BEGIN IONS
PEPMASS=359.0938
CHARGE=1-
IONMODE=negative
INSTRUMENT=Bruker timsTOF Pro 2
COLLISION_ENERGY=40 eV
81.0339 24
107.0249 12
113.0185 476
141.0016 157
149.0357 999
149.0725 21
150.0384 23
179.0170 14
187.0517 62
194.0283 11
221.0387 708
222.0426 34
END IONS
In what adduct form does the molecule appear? [M-H]-. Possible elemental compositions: C15H16N6O3S (+1.7 ppm), C11H24N2O7S2 (-3.9 ppm), C16H9FN10 (+4.2 ppm), C14H23F3O3S2 (-8.3 ppm); 117 CHNOPSFCl formulas within 10 ppm. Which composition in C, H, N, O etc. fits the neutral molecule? C15H16N6O3S. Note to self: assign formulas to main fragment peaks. 221.0387 C10H9N2O2S-; 113.0185 C4H5N2S-. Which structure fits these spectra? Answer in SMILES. c1cc(C(=O)Nc2nc(CC(=O)NCCn3ccnn3)cs2)c(C)o1.
